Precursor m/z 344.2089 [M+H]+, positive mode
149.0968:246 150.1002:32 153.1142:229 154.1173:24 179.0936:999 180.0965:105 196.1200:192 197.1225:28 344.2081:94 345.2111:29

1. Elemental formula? C18H25N5O2
2. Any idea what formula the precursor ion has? C18H26N5O2+
3. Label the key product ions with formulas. 196.1200 C8H14N5O+; 179.0936 C8H11N4O+; 153.1142 C7H13N4+; 149.0968 C10H13O+
4. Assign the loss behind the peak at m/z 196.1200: C10H12O
5. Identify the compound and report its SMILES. COc1ccc(C)cc1C(C)NC(=O)NCCc1nnc2n1CCC2
6. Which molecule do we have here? 1-[1-(2-methoxy-5-methylphenyl)ethyl]-3-(2-{5H,6H,7H-pyrrolo[2,1-c][1,2,4]triazol-3-yl}ethyl)urea
7. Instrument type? Bruker timsTOF Pro 2
8. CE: 20 eV
9. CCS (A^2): 186.5
